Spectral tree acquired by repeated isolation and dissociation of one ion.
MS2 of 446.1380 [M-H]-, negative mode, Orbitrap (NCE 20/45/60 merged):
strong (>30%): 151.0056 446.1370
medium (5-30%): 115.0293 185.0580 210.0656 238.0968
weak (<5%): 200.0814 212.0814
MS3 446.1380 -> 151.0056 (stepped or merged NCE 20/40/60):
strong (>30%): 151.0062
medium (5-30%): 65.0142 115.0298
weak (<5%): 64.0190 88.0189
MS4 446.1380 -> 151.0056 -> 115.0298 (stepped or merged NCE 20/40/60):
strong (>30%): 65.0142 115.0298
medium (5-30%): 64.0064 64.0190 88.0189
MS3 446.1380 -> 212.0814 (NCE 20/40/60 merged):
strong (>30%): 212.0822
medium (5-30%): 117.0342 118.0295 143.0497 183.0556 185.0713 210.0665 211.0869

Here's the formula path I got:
C24H21ClN5O2- -(C14H20ClN4O)-> C10HNO-
C24H21ClN5O2- -(C12H11ClN2O)-> C12H10N3O-
What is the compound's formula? C24H22ClN5O2. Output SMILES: COc1ccc(-c2cc(N3CCC(C(=O)Nc4cc(Cl)ccc4C#N)CC3)ncn2)cc1. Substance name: N-(5-chloro-2-cyanophenyl)-1-(6-(4-methoxyphenyl)pyrimidin-4-yl)piperidine-4-carboxamide.
